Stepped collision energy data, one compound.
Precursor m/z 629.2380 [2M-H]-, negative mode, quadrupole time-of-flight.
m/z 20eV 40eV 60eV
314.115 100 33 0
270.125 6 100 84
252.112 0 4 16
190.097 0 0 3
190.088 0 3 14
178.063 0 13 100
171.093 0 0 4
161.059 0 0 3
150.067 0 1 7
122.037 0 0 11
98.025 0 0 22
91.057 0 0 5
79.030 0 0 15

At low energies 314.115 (C16H16N3O4-) dominates the spectrum; 178.063 (C8H8N3O2-) does so at high energies.
FRAGMENTS: 314.115 C16H16N3O4-, 270.125 C15H16N3O2-, 190.088 C11H12NO2-, 178.063 C8H8N3O2-, 122.037 C5H4N3O-, 98.025 C4H4NO2-, 79.030 C4H3N2-
FORMULA: C16H17N3O4
SMILES: CC(NC(=O)c1cnc(C(=O)O)cn1)C(O)Cc1ccccc1
NAME: 5-[(3-hydroxy-4-phenylbutan-2-yl)carbamoyl]pyrazine-2-carboxylic acid
